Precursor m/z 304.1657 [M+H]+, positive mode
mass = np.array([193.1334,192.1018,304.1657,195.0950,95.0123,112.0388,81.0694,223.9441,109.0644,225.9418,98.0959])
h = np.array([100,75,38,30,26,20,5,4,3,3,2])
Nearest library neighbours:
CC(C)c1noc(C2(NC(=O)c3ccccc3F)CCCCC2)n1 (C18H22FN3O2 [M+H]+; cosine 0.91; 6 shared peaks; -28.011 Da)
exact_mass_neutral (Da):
303.1583
Molecular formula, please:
C16H21N3O3
Assign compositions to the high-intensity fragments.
193.1334 C11H17N2O+, 192.1018 C11H14NO2+, 95.0123 C5H3O2+
Does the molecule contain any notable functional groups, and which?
amide; furan
2D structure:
C1CCCC(NC(=O)c2ccoc2)(c2nc(C(C)C)no2)C1
Annotated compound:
N-{1-[3-(PROPAN-2-YL)-1,2,4-OXADIAZOL-5-YL]CYCLOHEXYL}FURAN-3-CARBOXAMIDE
MS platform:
Orbitrap ID-X
CE:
20% (normalized)
